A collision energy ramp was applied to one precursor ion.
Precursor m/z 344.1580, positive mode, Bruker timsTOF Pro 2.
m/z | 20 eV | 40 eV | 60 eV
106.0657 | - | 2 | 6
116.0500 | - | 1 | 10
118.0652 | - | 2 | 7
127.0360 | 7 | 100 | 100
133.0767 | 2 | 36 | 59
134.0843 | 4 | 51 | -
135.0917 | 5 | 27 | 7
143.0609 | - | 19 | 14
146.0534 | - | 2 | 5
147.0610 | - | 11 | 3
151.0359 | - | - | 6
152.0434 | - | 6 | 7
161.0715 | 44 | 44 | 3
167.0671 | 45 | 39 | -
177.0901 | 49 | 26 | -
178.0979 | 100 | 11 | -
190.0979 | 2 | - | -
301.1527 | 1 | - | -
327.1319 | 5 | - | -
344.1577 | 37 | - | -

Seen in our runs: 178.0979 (C9H12N3O+) tops the low-energy scan, 127.0360 (C7H5F2+) tops the high-energy scan.
Adduct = [M+H]+
Formula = C19H19F2N3O
Smiles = NC(=O)N1CCc2ccc(NC3CC(c4cc(F)cc(F)c4)C3)cc21
Name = 6-{[3-(3,5-difluorophenyl)cyclobutyl]amino}-2,3-dihydro-1H-indole-1-carboxamide
